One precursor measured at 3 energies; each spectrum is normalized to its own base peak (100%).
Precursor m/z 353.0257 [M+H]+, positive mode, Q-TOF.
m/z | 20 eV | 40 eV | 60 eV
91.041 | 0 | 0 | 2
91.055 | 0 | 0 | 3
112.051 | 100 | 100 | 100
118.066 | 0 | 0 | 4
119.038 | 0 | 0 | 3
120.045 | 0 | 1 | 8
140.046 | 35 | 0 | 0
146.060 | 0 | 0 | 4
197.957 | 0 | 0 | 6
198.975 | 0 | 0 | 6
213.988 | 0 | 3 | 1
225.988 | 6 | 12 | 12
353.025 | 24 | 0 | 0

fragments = 225.988 C9H9BrNO+; 140.046 C5H6N3O2+; 112.051 C4H6N3O+
formula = C13H13BrN4O3
smiles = Cn1cnn(CC(=O)N2CCOc3c(Br)cccc32)c1=O
name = 1-[2-(8-bromo-3,4-dihydro-2H-1,4-benzoxazin-4-yl)-2-oxoethyl]-4-methyl-4,5-dihydro-1H-1,2,4-triazol-5-one
